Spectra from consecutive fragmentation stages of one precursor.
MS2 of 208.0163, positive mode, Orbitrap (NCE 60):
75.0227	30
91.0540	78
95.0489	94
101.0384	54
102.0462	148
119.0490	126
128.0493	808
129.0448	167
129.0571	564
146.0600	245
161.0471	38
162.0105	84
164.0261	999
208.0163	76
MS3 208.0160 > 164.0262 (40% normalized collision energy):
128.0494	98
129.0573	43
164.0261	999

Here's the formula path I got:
C10H7ClNO2+ -(CO2)-> C9H7ClN+
{"adduct": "[M+H]+", "formula": "C10H6ClNO2", "smiles": "c1cc2ncccc2c(Cl)c1C(=O)O", "name": "5-Chloroquinoline-6-carboxylic acid"}
